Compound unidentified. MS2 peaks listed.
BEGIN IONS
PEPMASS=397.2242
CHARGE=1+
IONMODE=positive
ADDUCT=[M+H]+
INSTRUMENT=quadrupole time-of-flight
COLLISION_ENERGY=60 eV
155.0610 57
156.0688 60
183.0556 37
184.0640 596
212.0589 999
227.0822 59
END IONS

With [M+H]+ as the ion type, we get M = 397.2242 - 1.0073 = 396.2169.
Considering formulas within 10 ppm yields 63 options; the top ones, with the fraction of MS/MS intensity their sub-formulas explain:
C15H28N10OS +0.2 ppm, 98%
C22H28N4O3 +2.0 ppm, 100%
C17H29ClN8O +4.1 ppm, 95%
C16H29N8O2P +4.6 ppm, 95%
C15H25FN10O2 +5.9 ppm, 95%
Tied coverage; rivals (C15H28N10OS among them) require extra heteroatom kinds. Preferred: C22H28N4O3, +2.0 ppm, RDBE 11.
Assign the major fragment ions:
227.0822 C13H11N2O2+, loss of C9H18N2O
212.0589 C12H8N2O2+, loss of C10H21N2O
184.0640 C11H8N2O+, loss of C11H21N2O2
183.0556 C11H7N2O+, loss of C11H22N2O2
156.0688 C10H8N2+, loss of C12H21N2O3
155.0610 C10H7N2+, loss of C12H22N2O3
Candidate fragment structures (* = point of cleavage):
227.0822 *C(=O)c1cccnc1Nc1ccccc1OC
212.0589 *Oc1ccccc1Nc1ncccc1C(*)=O
184.0640 *Oc1ccccc1Nc1ncccc1*
183.0556 *Oc1ccccc1Nc1ncccc1*
Conclusion: N-(2-methoxyphenyl)-3-[4-(oxan-4-yl)piperazine-1-carbonyl]pyridin-2-amine, C22H28N4O3, COc1ccccc1Nc1ncccc1C(=O)N1CCN(C2CCOCC2)CC1.
